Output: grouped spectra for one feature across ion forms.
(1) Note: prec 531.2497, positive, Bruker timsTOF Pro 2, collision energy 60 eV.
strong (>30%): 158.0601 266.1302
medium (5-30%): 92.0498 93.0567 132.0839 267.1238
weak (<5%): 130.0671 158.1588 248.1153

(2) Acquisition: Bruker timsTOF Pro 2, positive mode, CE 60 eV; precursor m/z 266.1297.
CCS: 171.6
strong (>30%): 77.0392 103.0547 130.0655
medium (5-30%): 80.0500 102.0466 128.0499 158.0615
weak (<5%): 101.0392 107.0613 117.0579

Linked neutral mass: 265.1212 from 531.2497 as [2M+H]+; 265.1224 from 266.1297 as [M+H]+
{"formula": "C16H15N3O", "fragments": "from the [M+H]+ precursor, 158.0615 C10H8NO+, 130.0655 C9H8N+, 128.0499 C9H6N+, 80.0500 C5H6N+, 77.0392 C6H5+", "name": "1-methyl-N-[(pyridin-4-yl)methyl]-1H-indole-5-carboxamide", "smiles": "c12ccc(C(=O)NCc3ccncc3)cc1ccn2C"}
